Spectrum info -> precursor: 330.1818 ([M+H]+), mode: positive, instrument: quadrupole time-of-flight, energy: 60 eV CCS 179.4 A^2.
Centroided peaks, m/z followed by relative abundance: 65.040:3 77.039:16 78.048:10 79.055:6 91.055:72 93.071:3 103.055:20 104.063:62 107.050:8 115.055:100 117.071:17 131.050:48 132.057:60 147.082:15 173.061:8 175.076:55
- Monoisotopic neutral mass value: 329.1739
- Elemental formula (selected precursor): C18H24N3O3+
- Identify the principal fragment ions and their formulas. 175.076 C11H11O2+, 132.057 C7H6N3+, 115.055 C9H7+, 104.063 C8H8+, 91.055 C7H7+
- formula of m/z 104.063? C8H8+
- Lost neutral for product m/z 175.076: C7H13N3O
- What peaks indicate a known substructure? 91.055 = benzyl/tropylium; 77.039 = phenyl
- Formula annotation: C18H23N3O3
- Degrees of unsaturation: 9
- Can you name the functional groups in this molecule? amide, methoxy, urea, benzene ring, piperidine
- Putative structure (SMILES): COc1ccc(C(=O)N2CCC3C(C2)NC(=O)N3C)cc1C1CC1
- Compound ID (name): (3aR,7aS)-5-(3-cyclopropyl-4-methoxybenzoyl)-1-methyl-octahydro-1H-imidazo[4,5-c]pyridin-2-one
